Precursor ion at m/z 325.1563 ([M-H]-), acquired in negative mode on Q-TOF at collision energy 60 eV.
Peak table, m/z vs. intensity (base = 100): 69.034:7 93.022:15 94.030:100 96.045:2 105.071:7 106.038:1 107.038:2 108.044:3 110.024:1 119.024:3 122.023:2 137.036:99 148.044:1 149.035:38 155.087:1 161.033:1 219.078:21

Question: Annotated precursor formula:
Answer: C19H21N2O3-
Question: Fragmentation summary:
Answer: 219.078 C11H11N2O3-, 149.035 C7H5N2O2-, 137.036 C6H5N2O2-, 119.024 C6H3N2O-, 105.071 C8H9-, 94.030 C5H4NO-, 93.022 C5H3NO-, 69.034 C4H5O-
Question: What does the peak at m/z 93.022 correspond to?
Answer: C5H3NO-
Question: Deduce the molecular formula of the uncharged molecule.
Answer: C19H22N2O3
Question: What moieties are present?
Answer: amide; alcohol; benzene ring; pyridine; piperidine
Question: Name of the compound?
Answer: 4-{4-hydroxy-4-[(3-methylphenyl)methyl]piperidine-1-carbonyl}-1,2-dihydropyridin-2-one
Question: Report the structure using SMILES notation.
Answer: Cc1cccc(CC2(O)CCN(C(=O)c3cc[nH]c(=O)c3)CC2)c1
